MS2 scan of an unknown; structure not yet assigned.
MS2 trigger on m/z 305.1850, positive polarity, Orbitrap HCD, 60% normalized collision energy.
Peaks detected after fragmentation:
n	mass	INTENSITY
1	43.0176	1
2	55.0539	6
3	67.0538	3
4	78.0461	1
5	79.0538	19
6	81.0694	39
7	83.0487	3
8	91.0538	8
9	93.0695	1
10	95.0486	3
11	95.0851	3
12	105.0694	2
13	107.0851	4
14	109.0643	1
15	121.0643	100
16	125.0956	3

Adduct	[M+H]+
Fragments	121.0643 C8H9O+, 91.0538 C7H7+, 81.0694 C6H9+, 79.0538 C6H7+, 55.0539 C4H7+
Formula	C17H24N2O3
Rdbe	7
Smiles	COc1ccc(CNC(=O)NC2CCC23CCOCC3)cc1
